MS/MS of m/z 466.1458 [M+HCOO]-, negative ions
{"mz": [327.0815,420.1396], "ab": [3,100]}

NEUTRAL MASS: 421.1472
CANDIDATE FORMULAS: C19H22F2N5O2P (-0.8 ppm), C20H24FN3O4S (+1.0 ppm), C12H28N3O11P (+3.4 ppm), C14H26F3N3O6S (-4.4 ppm), C16H33Cl2NO5S (+4.6 ppm); 83 CHNOPSFCl formulas within 5 ppm
FORMULA: C20H24FN3O4S
FRAGMENTS: 420.1396 C20H23FN3O4S-, 327.0815 C14H16FN2O4S-
GROUPS: amide, sulfonamide, benzene ring, aryl fluoride
SMILES: CCN(CC)S(=O)(=O)c1cc(C(=O)NC(C)C(=O)Nc2ccccc2)ccc1F
INSTRUMENT: Orbitrap ID-X
COLLISION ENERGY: NCE 20
